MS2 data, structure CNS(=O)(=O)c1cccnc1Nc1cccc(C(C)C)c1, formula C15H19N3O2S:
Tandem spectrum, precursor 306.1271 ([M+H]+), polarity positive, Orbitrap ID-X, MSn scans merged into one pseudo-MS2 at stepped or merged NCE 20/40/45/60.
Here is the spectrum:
115.054  99 C9H7+
168.068  175 C11H8N2+
169.076  615 C11H9N2+
185.071  78
187.032  76 C10H7N2S+
211.087  120
215.027  130 C11H7N2OS+
226.110  76
227.118  151
233.038  385 C11H9N2O2S+
275.085  61 C14H15N2O2S+
306.127  999 C15H20N3O2S+
